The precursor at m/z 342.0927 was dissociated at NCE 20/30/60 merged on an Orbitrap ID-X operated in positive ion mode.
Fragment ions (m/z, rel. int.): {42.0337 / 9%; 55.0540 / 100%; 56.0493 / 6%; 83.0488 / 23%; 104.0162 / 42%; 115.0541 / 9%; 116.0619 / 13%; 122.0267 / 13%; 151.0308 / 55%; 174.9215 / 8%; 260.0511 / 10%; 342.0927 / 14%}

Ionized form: [M+H]+. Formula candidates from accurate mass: C16H20ClNO3S (+0.5 ppm), C12H10F3N7O2 (+1.8 ppm), C11H21Cl2N5OS (+3.0 ppm), C12H18F3N3OS2 (+3.2 ppm); 40 CHNOPSFCl formulas within 5 ppm. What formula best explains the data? C16H20ClNO3S. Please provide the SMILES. O=C(C1CCC1)N1CCC(c2ccccc2Cl)S(=O)(=O)CC1.
